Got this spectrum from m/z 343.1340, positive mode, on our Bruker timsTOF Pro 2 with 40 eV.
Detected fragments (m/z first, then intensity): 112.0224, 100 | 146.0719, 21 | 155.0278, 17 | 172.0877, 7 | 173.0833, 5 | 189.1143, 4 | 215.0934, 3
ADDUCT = [M+H]+
NEUTRAL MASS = 342.1263
PRECURSOR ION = C16H19N6OS+
FRAGMENTS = 173.0833 C9H9N4+, 172.0877 C10H10N3+, 155.0278 C6H7N2OS+, 146.0719 C8H8N3+, 112.0224 C5H6NS+
FORMULA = C16H18N6OS
RDBE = 11
GROUPS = aniline nitrogen; nitrile; urea; pyridine; piperazine; thiazole
SMILES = Cc1csc(CNC(=O)N2CCN(c3cc(C#N)ccn3)CC2)n1
